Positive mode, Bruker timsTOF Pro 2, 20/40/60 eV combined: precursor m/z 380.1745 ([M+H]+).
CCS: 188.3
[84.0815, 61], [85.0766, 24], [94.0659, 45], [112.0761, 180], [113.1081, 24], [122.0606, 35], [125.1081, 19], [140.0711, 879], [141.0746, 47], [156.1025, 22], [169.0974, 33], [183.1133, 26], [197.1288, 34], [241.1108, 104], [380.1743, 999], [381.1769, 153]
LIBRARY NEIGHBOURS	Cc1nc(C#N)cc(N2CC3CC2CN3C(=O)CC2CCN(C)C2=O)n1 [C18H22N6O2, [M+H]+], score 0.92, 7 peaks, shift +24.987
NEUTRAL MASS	379.1663
FORMULA	C19H26ClN3O3
FRAGMENTS	241.1108 C12H18ClN2O+, 197.1288 C10H17N2O2+, 169.0974 C8H13N2O2+, 140.0711 C7H10NO2+, 122.0606 C7H8NO+, 112.0761 C6H10NO+, 94.0659 C6H8N+, 84.0815 C5H10N+
RDBE	8
SMILES	CN1CCC(C(=O)N2CCN(CCOc3ccc(Cl)cc3)CC2)CC1=O
